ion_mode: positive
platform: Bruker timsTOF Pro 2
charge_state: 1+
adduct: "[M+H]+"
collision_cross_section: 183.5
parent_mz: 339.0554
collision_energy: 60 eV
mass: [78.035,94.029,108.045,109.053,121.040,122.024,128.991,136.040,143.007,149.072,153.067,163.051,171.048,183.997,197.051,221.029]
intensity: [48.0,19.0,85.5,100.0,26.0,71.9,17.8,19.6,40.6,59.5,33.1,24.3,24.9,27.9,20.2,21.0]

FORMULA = C15H12ClFN2O4
NAME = 2-(4-chloro-3-fluorophenyl)-2-[(6-methoxypyridin-3-yl)formamido]acetic acid
SMILES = n1cc(C(=O)NC(C(=O)O)c2ccc(Cl)c(F)c2)ccc1OC
